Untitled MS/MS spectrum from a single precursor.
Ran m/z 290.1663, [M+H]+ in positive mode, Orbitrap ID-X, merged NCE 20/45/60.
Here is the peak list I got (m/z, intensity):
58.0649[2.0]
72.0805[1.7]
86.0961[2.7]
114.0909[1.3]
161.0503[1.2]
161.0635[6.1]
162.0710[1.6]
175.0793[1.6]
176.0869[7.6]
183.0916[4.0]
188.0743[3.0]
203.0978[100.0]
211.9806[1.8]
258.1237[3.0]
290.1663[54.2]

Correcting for [M+H]+, the parent compound comes out at 290.1663 - 1.0073 = 289.1590 Da.
Accurate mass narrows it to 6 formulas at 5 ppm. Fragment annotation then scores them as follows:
C16H20FN3O -0.1 ppm, 96%
C18H24ClN -2.4 ppm, 5%
C19H19N3 +3.9 ppm, 7%
C13H21F2N3O2 -4.0 ppm, 6%
C11H20F5N3 +4.4 ppm, 5%
Flag: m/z 203.0978 has no C19H19N3-derived formula; C16H20FN3O gives C12H12FN2+.
Highest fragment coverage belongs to C16H20FN3O, which deviates by -0.1 ppm and has RDBE 8.
Key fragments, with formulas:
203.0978 C12H12FN2+, loss of C4H9NO
188.0743 C11H9FN2+, loss of C5H12NO
183.0916 C12H11N2+, loss of C4H10FNO
161.0635 C10H8FN+, loss of C6H13N2O
Interpreted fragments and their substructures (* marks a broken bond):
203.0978 *C(C)Nc1cc(C)nc2ccc(F)cc12
183.0916 *c1ccc2nc(C)cc(NC(*)C)c2c1
161.0635 *c1cc(C)nc2ccc(F)cc12
Formula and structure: C16H20FN3O; N(C)(CC)C(=O)C(C)Nc1cc(C)nc2ccc(F)cc12
